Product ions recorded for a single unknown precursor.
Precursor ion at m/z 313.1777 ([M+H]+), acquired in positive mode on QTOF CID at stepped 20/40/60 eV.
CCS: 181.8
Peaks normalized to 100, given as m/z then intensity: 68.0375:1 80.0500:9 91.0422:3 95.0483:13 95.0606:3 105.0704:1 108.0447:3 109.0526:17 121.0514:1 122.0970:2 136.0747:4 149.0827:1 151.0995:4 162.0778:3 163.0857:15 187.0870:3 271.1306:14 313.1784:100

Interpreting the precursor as [M+H]+ gives M = 313.1777 - 1.0073, i.e. 312.1704 Da.
Candidate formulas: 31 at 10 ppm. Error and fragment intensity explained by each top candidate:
C16H20N6O +1.8 ppm, 100%
C14H25N4O2P -3.5 ppm, 97%
C15H25ClN4O -4.1 ppm, 97%
C15H24N2O5 +6.1 ppm, 97%
The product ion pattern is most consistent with C16H20N6O (mass error +1.8 ppm, RDBE 10).
Which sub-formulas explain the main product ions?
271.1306 C13H15N6O+, loss of propene (C3H6)
163.0857 C9H11N2O+, loss of C7H10N4
136.0747 C8H10NO+, loss of C8H11N5
95.0606 C5H7N2+, loss of C11H14N4O
91.0422 C6H5N+, loss of C10H16N5O
80.0500 C5H6N+, loss of C11H15N5O
Fragment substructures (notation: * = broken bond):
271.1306 *Oc1cc(CNc2c(C)c(C)nc3ncnn23)ccn1
163.0857 *NCc1ccnc(OCCC)c1
136.0747 *c1ccnc(OCCC)c1
91.0422 *Cc1ccnc(*)c1
Hence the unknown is CCCOc1cc(CNc2c(C)c(C)nc3ncnn23)ccn1, corresponding to C16H20N6O.
